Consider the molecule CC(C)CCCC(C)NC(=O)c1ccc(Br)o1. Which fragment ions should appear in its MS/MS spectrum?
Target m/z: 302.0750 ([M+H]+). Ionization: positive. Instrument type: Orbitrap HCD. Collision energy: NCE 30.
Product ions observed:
> 30 %: [172.9232 [C5H2BrO2+]	189.9498 [C5H5BrNO2+]]
5–30 %: [57.0696 [C4H9+]	71.0852 [C5H11+]	302.0761 [C13H21BrNO2+]]
